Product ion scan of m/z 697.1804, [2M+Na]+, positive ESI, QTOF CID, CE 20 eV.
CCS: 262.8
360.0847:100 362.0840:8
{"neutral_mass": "337.0948", "formula": "C17H17F2NO2S"}
